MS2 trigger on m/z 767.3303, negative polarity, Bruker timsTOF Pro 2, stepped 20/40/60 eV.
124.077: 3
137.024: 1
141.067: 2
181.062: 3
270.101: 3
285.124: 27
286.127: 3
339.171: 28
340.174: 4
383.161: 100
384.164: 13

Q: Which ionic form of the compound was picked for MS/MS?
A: [2M-H]-
Q: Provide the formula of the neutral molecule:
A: C21H24N2O5
Q: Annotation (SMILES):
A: Cc1oc(CN(C)C(=O)C2CC(=O)N(CCc3ccccc3)C2)cc1C(=O)O
Q: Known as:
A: 2-methyl-5-({N-methyl-1-[5-oxo-1-(2-phenylethyl)pyrrolidin-3-yl]formamido}methyl)furan-3-carboxylic acid
